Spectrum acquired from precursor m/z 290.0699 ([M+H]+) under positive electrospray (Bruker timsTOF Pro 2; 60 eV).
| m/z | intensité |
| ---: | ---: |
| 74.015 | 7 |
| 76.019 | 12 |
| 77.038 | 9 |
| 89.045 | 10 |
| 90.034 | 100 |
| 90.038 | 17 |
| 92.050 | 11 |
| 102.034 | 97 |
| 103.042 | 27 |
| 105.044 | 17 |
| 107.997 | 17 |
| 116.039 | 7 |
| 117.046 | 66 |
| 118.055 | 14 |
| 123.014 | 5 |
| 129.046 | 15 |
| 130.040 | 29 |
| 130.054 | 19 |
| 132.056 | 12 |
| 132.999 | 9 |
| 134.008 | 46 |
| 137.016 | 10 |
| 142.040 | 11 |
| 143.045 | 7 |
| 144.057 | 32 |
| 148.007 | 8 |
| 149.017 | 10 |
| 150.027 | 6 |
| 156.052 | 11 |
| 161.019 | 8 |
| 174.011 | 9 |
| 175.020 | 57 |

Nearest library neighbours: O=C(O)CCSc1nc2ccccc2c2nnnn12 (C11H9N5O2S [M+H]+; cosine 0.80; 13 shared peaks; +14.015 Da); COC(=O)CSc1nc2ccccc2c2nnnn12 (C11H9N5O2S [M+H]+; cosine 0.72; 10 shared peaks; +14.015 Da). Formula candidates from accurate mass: C11H15NO6S (+2.1 ppm), C12H11N5O2S (-2.5 ppm), C9H12ClF4N3O (+7.3 ppm); 45 CHNOPSFCl formulas within 10 ppm. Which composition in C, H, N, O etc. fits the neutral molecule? C12H11N5O2S. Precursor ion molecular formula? C12H12N5O2S+. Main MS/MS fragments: 77.038 C6H5+. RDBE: 10. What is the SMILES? CCOC(=O)CSc1nc2ccccc2c2nnnn12.
